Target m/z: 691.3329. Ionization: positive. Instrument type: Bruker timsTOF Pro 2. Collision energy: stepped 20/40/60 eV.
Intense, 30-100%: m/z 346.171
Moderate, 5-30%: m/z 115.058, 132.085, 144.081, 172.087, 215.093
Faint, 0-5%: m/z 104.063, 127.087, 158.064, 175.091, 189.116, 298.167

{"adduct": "[2M+H]+", "formula": "C17H23N5OS", "fragments": "346.171 C17H24N5OS+, 172.087 C10H10N3+, 115.058 C6H11S+", "name": "3-{[1-(methylsulfanyl)cyclobutyl]methyl}-1-{1-[4-(1H-1,2,3-triazol-1-yl)phenyl]ethyl}urea", "smiles": "CSC1(CNC(=O)NC(C)c2ccc(-n3ccnn3)cc2)CCC1"}
